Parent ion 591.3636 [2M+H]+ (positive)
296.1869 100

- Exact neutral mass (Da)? 295.1784
- Composition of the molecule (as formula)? C16H25NO4
- Instrument: Bruker timsTOF Pro 2
- Which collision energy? 20 eV
- Collision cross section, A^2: 242.4
